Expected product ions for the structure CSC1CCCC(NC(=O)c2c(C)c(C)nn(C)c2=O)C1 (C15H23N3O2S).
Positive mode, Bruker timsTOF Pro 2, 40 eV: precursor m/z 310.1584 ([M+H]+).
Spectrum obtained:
**TALL** 165.0668 [C8H9N2O2+]	164.0829 [C8H10N3O+]	81.0703 [C6H9+]
**MEDIUM** 136.0403 [C7H6NO2+]	108.0453 [C6H6NO+]	79.0545 [C6H7+]
**SHORT** 137.0717 [C7H9N2O+]
Collision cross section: 175.4
